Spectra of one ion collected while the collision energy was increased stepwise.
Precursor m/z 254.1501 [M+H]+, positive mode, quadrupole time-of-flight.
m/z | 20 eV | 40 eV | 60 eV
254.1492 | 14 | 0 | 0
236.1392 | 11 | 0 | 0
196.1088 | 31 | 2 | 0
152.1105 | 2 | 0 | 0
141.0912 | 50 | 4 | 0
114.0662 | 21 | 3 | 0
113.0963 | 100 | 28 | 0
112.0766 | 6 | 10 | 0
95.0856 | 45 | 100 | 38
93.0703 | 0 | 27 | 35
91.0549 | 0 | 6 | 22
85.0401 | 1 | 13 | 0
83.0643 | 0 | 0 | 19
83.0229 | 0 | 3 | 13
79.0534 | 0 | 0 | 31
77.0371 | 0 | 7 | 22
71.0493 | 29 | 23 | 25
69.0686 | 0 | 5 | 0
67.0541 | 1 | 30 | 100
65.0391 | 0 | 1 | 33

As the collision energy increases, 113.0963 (C7H13O+) gives way to 67.0541 (C5H7+) as the dominant ion.
Provide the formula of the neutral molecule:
C12H19N3O3
Structure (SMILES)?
CCC1OCCCC1C(=O)NCc1nc(C)no1
Identify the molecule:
2-ethyl-N-[(3-methyl-1,2,4-oxadiazol-5-yl)methyl]oxane-3-carboxamide
